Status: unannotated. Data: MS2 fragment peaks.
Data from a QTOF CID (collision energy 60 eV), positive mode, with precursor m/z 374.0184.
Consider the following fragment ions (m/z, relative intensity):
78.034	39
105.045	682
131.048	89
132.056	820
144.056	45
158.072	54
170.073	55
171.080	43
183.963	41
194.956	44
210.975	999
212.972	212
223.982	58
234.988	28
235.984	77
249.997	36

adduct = [M+H]+
neutral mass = 373.0096
fragments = 194.956 C7H4BrN2+, 132.056 C7H6N3+
formula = C13H16BrN3O3S
smiles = c1(Br)c(NS(=O)(=O)CCOCC2CC2)ncc2[nH]ccc12
name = N-{4-bromo-1H-pyrrolo[2,3-c]pyridin-5-yl}-2-(cyclopropylmethoxy)ethane-1-sulfonamide
